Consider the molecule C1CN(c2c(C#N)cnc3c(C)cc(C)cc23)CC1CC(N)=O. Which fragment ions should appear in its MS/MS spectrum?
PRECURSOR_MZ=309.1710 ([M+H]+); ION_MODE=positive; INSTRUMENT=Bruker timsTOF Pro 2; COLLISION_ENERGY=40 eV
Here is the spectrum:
- intense (> 30 %): 210.1037; 198.1035; 195.0798
- moderate (5–30 %): 309.1724; 292.1453; 264.1495; 250.1345; 248.1206; 247.1233; 233.1037; 224.1201; 223.1237; 199.0966; 183.0883
- faint (≤ 5 %): 234.1086; 185.1080
Collision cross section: 175.2
